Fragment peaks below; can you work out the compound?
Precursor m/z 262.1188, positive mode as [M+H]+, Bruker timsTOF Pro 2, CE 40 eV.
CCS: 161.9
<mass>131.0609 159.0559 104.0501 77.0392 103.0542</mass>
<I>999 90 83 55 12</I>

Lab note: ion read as [M+H]+, so M = 262.1188 - 1.0073 = 261.1115 Da.
15 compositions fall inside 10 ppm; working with C13H15N3O3 (+0.7 ppm; RDBE 8).
Candidate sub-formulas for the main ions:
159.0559 C9H7N2O+, loss of C4H9NO2
131.0609 C8H7N2+, loss of C5H9NO3
77.0392 C6H5+, loss of C7H11N3O3; phenyl
The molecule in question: N-[(1,3-dioxolan-4-yl)methyl]-2-(1H-indazol-3-yl)acetamide (C13H15N3O3), SMILES O=C(Cc1n[nH]c2ccccc12)NCC1COCO1.
